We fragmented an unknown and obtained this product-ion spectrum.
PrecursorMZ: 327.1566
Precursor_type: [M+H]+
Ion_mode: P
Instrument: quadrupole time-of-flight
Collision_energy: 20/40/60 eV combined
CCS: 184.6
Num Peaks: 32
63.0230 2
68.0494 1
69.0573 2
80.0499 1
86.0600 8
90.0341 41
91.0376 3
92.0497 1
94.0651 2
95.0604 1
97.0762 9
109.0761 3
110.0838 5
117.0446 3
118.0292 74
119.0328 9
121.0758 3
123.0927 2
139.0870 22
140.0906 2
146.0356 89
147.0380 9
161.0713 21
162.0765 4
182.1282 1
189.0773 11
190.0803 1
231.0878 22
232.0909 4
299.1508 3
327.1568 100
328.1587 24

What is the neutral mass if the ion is [M+H]+? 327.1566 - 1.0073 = 326.1493 Da.
Formula: C16H18N6O2, +0.6 ppm, RDBE 11 (one of 43 candidates at 10 ppm).
Sub-formulas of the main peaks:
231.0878 C11H11N4O2+, loss of C5H8N2
189.0773 C9H9N4O+, loss of C7H10N2O
161.0713 C9H9N2O+, loss of C7H10N4O
146.0356 C7H4N3O+, loss of C9H15N3O
139.0870 C7H11N2O+, loss of C9H8N4O
118.0292 C7H4NO+, loss of C9H15N5O
97.0762 C5H9N2+, loss of C11H10N4O2
90.0341 C6H4N+, loss of C10H15N5O2
86.0600 C4H8NO+, loss of C12H11N5O
Fragment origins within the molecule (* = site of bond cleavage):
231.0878 *C1COCCN1C(=O)c1ccc2[nH]nnc2c1
189.0773 *CCN(*)C(=O)c1ccc2[nH]nnc2c1
146.0356 *C(=O)c1ccc2[nH]nnc2c1
139.0870 *OCC(*)c1c(C)n[nH]c1C
We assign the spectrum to 5-[3-(3,5-dimethyl-1H-pyrazol-4-yl)morpholine-4-carbonyl]-1H-1,2,3-benzotriazole, formula C16H18N6O2, SMILES Cc1n[nH]c(C)c1C1COCCN1C(=O)c1ccc2[nH]nnc2c1.
